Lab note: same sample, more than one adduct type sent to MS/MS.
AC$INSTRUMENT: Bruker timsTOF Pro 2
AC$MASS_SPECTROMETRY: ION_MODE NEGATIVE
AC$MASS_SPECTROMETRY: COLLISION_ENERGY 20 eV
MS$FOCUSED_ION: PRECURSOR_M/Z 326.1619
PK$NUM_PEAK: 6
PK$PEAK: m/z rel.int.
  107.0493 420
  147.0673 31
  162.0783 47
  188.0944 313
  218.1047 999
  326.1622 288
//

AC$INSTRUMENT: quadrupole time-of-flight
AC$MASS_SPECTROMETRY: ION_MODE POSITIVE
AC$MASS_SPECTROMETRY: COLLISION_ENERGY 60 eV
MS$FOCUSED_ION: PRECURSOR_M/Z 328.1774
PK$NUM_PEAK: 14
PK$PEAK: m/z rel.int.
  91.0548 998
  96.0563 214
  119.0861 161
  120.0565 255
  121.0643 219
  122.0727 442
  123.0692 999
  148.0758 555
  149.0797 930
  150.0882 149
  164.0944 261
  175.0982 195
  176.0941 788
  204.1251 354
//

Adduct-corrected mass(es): 327.1692 from 326.1619 as [M-H]-; 327.1701 from 328.1774 as [M+H]+.
formula	C17H21N5O2
fragments	from the [M-H]- precursor, 218.1047 C10H12N5O-, 188.0944 C9H10N5-, 162.0783 C7H8N5-, 147.0673 C7H7N4-, 107.0493 C7H7O-
smiles	CCc1cc(NCC(O)COc2cccc(C)c2)n2ncnc2n1
